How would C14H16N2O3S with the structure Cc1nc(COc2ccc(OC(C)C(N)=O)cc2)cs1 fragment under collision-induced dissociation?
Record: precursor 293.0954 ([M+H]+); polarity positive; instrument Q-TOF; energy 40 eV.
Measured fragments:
70.996 <45>
112.022 <100> [C5H6NS+]
147.045 <6> [C9H7O2+]
179.017 <2>
204.048 <11> [C11H10NOS+]
221.052 <2> [C11H11NO2S+]
